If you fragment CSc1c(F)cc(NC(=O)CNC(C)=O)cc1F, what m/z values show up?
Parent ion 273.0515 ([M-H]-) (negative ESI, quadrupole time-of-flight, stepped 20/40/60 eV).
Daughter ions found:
110.9716:14; 137.9821:20; 157.9886:13; 158.9965:100; 174.0196:45; 185.9833:82; 231.0410:41; 273.0517:19
CCS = 160.3
